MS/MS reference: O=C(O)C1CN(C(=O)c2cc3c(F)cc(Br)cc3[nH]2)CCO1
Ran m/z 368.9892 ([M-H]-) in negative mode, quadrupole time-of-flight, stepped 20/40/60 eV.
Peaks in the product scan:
mz = 78.9181; 211.9515; 236.9466; 255.9412; 280.9727; 298.9831; 325.0000; 368.9885
Intensity = 19.2; 62.8; 4.7; 12.8; 60.0; 4.2; 12.2; 100.0
ion = Br-; C8H4BrFN-; C9H3BrFN2-; -; C11H7BrFN2O-; C14H8BrN2O-; C13H11BrFN2O2-; C14H11BrFN2O4-
Collision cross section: 171.3
